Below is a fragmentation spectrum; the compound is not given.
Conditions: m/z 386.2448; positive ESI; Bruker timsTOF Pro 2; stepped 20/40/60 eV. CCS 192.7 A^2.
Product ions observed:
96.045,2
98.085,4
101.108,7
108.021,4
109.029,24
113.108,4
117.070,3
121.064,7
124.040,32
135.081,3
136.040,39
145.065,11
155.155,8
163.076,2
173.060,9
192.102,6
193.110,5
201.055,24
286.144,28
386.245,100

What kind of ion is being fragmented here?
[M+H]+
Monoisotopic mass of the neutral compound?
385.2365
Precursor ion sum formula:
C22H32N3O3+
Propose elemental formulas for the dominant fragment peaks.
286.144 C17H20NO3+; 201.055 C12H9O3+; 173.060 C11H9O2+; 155.155 C9H19N2+; 145.065 C10H9O+; 136.040 C7H6NO2+; 124.040 C6H6NO2+; 109.029 C6H5O2+
Formula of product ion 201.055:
C12H9O3+
Which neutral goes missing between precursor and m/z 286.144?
C5H12N2
Molecular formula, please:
C22H31N3O3
What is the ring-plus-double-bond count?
9
List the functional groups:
amide, tertiary amine, benzene ring, piperazine, furan
What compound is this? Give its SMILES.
CC(C)C(CNC(=O)c1occc1COc1ccccc1)N1CCN(C)CC1
